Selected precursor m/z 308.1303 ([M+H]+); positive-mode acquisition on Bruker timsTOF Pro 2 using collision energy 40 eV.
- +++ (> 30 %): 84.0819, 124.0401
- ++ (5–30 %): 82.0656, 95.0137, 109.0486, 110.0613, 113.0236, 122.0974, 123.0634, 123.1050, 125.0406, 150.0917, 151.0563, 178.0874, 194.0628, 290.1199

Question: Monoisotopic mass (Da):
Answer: 307.1220
Question: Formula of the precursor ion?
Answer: C16H19FNO4+
Question: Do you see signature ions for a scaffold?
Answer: 84.0819 = tetrahydropyridinium (piperidine type)
Question: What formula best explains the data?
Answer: C16H18FNO4
Question: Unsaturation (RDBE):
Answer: 8
Question: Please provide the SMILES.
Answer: C(=O)(O)C1CC1C(=O)N1CCC(Oc2ccc(F)cc2)CC1
